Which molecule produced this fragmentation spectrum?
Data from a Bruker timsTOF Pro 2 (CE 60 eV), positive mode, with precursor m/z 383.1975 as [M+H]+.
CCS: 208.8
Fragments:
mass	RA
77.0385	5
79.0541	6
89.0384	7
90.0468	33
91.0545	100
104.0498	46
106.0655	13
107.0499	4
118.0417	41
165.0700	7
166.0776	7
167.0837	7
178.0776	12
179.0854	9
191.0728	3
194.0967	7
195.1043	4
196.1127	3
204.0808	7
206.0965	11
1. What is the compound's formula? C22H26N2O4
2. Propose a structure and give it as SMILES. c1(CN2CC(C)OC(C)C2)ccc(C(=O)NC(C(=O)O)c2ccccc2)cc1
